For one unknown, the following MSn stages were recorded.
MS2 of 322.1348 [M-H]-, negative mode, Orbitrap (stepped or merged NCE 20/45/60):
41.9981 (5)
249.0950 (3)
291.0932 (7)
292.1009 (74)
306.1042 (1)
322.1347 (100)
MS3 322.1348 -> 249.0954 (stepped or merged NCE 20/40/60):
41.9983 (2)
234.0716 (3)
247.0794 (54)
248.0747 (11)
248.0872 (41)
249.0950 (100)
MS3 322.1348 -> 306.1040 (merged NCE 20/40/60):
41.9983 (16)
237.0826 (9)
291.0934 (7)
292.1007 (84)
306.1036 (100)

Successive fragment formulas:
C19H17FN3O- -(C2H5N2O)-> C17H12FN-
C19H17FN3O- -(CH4)-> C18H13FN3O-
1. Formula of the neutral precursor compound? C19H18FN3O
2. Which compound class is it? Organoheterocyclic compounds > Indoles and derivatives > Indoles
3. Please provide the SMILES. CNCc1ccc(-c2[nH]c3cc(F)cc4c3c2CCNC4=O)cc1
4. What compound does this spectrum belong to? Rucaparib
